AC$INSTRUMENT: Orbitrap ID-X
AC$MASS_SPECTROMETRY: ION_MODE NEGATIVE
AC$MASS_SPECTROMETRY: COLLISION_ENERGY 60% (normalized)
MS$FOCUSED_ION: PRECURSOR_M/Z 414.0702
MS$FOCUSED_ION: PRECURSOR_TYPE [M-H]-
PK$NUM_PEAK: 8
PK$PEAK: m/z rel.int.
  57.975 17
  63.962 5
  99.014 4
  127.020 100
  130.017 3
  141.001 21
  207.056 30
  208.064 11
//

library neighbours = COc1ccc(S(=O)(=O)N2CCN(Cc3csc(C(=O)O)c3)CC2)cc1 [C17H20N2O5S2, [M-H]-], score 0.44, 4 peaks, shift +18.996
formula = C18H17N5O3S2
precursor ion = C18H16N5O3S2-
groups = methoxy, aniline nitrogen, sulfonamide, benzene ring
smiles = CCc1nnc2sc(-c3ccc(OC)c(NS(=O)(=O)c4ccccc4)c3)nn12
name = N-[5-(3-ethyl[1,2,4]triazolo[3,4-b][1,3,4]thiadiazol-6-yl)-2-methoxyphenyl]benzenesulfonamide
